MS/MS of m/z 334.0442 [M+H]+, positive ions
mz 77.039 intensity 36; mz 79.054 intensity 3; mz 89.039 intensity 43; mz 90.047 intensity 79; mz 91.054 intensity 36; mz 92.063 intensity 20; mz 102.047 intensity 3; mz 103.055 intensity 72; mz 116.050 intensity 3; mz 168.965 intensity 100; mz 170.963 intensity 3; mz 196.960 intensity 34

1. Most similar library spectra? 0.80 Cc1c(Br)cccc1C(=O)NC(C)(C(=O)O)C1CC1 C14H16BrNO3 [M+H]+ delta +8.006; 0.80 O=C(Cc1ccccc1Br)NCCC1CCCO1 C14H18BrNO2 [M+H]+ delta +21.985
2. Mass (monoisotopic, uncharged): 333.0364
3. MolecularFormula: C16H16BrNO2
4. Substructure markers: 91.054 = benzyl/tropylium, 77.039 = phenyl
5. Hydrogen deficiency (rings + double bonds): 9
6. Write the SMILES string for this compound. Cc1cccc(C(=O)NC(CO)c2ccccc2)c1Br
7. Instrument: Bruker timsTOF Pro 2
8. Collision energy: 60 eV
9. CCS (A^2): 166.2
